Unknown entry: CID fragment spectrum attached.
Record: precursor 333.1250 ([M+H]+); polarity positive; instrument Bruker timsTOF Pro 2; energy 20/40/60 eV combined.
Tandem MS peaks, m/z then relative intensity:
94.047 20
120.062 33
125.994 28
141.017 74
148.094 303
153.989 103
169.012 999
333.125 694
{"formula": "C15H19F3N2OS", "smiles": "CSc1cccc(F)c1C(=O)NC1CCN(CC(F)F)CC1"}
